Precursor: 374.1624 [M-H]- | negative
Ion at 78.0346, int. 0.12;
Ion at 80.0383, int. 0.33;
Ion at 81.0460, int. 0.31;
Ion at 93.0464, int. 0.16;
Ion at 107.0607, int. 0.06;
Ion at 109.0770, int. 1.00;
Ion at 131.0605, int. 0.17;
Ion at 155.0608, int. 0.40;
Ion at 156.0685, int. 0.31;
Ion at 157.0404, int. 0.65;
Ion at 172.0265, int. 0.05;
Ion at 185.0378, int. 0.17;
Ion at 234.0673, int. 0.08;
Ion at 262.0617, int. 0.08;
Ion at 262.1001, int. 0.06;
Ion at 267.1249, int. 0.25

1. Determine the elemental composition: C21H21N5O2
2. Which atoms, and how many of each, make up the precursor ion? C21H20N5O2-
3. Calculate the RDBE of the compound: 14
4. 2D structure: CCCc1cc(C(=O)Nc2ccc3c(c2)CCN3C(=O)c2cccnc2)[nH]n1
5. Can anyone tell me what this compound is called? 3-propyl-N-[1-(pyridine-3-carbonyl)-2,3-dihydro-1H-indol-5-yl]-1H-pyrazole-5-carboxamide
6. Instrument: Bruker timsTOF Pro 2
7. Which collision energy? 60 eV
8. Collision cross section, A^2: 206.0
